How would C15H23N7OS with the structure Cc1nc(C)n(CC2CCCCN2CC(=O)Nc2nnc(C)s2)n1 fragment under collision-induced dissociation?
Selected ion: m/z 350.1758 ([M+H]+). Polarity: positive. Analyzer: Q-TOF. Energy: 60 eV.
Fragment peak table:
68.050=4 79.054=8 81.070=15 82.066=50 83.086=6 94.066=5 95.073=6 96.081=4
98.097=8 99.002=10 108.081=4 110.097=100 116.028=4 126.091=6 128.028=19 138.092=14
CCS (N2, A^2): 179.9
